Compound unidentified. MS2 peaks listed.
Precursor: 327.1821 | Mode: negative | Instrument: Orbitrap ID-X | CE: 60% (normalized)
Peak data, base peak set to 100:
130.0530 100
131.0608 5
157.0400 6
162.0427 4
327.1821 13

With [M-H]- as the ion type, we get M = 327.1821 + 1.0073 = 328.1894.
Got 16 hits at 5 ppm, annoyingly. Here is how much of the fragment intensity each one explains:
C13H25ClN8 +0.9 ppm, 91%
C18H24N4O2 -1.7 ppm, 100%
C11H24N10S -3.8 ppm, 91%
Chosen: C18H24N4O2. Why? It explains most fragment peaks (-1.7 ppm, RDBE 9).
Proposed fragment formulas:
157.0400 C9H5N2O-, loss of C9H18N2O
131.0608 C8H7N2-, loss of C10H16N2O2
130.0530 C8H6N2-, loss of C10H17N2O2
The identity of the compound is CCN1CCC2OCCN(C(=O)Cc3ccc4cn[nH]c4c3)C2C1, formula C18H24N4O2.
